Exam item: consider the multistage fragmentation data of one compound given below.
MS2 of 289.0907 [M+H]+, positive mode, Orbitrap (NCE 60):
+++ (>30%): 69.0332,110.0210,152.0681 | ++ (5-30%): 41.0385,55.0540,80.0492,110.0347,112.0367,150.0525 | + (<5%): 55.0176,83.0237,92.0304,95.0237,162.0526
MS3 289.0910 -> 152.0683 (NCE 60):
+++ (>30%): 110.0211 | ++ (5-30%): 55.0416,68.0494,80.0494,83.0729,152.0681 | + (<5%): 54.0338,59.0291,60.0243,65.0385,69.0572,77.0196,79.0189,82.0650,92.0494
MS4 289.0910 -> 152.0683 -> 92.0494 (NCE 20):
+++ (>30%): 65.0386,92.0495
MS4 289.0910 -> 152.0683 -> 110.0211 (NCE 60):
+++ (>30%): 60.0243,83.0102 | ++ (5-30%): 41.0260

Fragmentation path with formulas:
C11H12F3N4O2+ -(C5H3N3O2)-> C6H9F3N+ -(F3H3)-> C6H6N+
C11H12F3N4O2+ -(C5H3N3O2)-> C6H9F3N+ -(C3H6)-> C3H3F3N+
1. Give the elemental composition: C11H11F3N4O2
2. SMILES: FC(F)(F)CN1CCC(c2nc(-c3cocn3)no2)C1
